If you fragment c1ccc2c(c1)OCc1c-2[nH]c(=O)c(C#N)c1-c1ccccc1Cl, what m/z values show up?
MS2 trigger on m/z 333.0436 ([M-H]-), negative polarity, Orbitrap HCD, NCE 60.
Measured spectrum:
intense (>30%): 65.998	41.998 [CNO-]	333.044 [C19H10ClN2O2-]	118.030	269.072 [C18H9N2O-] | moderate (5-30%): 296.059	240.010 [C13H5ClN2O-]	268.064 [C18H8N2O-]
